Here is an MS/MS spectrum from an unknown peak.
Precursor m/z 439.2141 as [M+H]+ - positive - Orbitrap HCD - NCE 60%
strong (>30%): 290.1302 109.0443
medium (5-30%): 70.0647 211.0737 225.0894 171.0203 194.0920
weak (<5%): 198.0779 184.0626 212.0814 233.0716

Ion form [M+H]+; neutral M computed as 439.2141 - 1.0073 = 438.2068.
Elemental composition C24H27FN4O3 (+0.2 ppm, RDBE 13), picked from 72 formulas within 5 ppm.
Candidate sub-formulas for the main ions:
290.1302 C15H17FN3O2+, loss of C9H11NO
194.0920 C9H12N3O2+, loss of C15H16FNO
109.0443 C7H6F+, loss of C17H22N4O3; fluorobenzyl
70.0647 C4H8N+, loss of C20H20FN3O3
Substructure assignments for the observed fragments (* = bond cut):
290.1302 *CN1CCC2(CC1)NC(=O)N(Cc1ccc(F)cc1)C2=O
194.0920 *CN1CCC2(CC1)NC(=O)N(C*)C2=O
109.0443 *Cc1ccc(F)cc1
The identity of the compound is O=C(CN1CCC2(CC1)NC(=O)N(Cc1ccc(F)cc1)C2=O)NCCc1ccccc1, formula C24H27FN4O3.
